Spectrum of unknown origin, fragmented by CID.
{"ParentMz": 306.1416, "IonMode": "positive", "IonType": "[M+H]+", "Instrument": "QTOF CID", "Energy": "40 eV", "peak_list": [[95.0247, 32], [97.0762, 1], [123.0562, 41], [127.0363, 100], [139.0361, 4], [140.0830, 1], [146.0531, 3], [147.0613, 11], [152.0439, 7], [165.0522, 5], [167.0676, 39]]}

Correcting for [M+H]+, the parent compound comes out at 306.1416 - 1.0073 = 305.1343 Da.
Mass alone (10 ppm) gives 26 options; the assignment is C16H17F2N3O, error +1.2 ppm, RDBE 9.
Assigned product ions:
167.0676 C10H9F2+, loss of C6H9N3O
165.0522 C10H7F2+, loss of C6H11N3O
152.0439 C9H6F2+, loss of C7H12N3O
139.0361 C8H5F2+, loss of C8H13N3O
127.0363 C7H5F2+, loss of C9H13N3O
123.0562 C6H7N2O+, loss of C10H11F2N
95.0247 C4H3N2O+, loss of C12H15F2N
Assign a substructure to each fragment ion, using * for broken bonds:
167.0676 *C(c1cc(F)ccc1F)C1CC1
165.0522 *C(c1cc(F)ccc1F)C1CC1
127.0363 *C(*)c1cc(F)ccc1F
123.0562 *C(=O)c1cnn(CC)c1
These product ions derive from CCn1cc(C(=O)NC(c2cc(F)ccc2F)C2CC2)cn1, molecular formula C16H17F2N3O.
